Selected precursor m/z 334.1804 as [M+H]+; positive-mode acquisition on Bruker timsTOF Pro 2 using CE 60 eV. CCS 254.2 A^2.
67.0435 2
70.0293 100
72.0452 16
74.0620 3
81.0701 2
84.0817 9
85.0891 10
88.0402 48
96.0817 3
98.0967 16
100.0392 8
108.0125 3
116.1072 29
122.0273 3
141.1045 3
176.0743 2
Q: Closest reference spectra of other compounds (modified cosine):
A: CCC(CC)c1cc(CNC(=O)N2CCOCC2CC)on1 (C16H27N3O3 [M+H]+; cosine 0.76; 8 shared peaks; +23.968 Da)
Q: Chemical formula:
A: C14H27N3O4S
Q: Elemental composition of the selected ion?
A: C14H28N3O4S+
Q: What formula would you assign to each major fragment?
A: 116.1072 C6H14NO+; 98.0967 C6H12N+; 88.0402 C3H6NO2+; 72.0452 C3H6NO+; 70.0293 C3H4NO+
Q: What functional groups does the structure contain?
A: sulfonamide, urea, piperidine, morpholine
Q: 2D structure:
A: C1(CC)COCCN1C(=O)NCC1CCN(S(C)(=O)=O)CC1
